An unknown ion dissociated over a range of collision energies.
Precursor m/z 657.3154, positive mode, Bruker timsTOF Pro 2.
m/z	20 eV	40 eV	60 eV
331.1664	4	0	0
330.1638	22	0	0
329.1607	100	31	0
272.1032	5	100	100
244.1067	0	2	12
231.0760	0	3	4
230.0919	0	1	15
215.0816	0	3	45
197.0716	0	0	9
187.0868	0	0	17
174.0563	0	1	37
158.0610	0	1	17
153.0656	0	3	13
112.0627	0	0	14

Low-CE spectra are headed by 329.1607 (C17H21N4O3+); high-CE spectra are headed by 272.1032 (C14H14N3O3+).
1. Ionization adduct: [2M+H]+
2. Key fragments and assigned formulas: 329.1607 C17H21N4O3+; 272.1032 C14H14N3O3+; 244.1067 C13H14N3O2+; 230.0919 C12H12N3O2+; 215.0816 C12H11N2O2+; 187.0868 C11H11N2O+; 158.0610 C10H8NO+; 153.0656 C7H9N2O2+
3. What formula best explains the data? C17H20N4O3
4. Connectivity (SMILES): Cn1c(CNc2ccccc2C(=O)NC2CC2)cc(=O)n(C)c1=O
